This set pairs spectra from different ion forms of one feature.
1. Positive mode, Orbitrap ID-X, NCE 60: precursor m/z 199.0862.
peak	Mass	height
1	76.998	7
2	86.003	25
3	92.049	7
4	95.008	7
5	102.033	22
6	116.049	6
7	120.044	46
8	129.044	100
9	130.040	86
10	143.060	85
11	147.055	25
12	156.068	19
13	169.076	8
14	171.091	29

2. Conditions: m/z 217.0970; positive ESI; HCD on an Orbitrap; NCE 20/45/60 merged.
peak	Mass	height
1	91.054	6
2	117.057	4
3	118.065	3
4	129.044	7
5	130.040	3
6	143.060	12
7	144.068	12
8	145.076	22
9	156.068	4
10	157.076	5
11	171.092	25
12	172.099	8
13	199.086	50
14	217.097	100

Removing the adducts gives 216.0895 from 199.0862 as [M+H-H2O]+; 216.0897 from 217.0970 as [M+H]+.
- What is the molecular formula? C12H12N2O2
- Major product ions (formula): from the [M+H]+ precursor, 199.086 C12H11N2O+; 171.092 C11H11N2+; 145.076 C9H9N2+; 144.068 C9H8N2+; 143.060 C9H7N2+
- SMILES: CC(Cc1cnc2ccccc2n1)C(=O)O
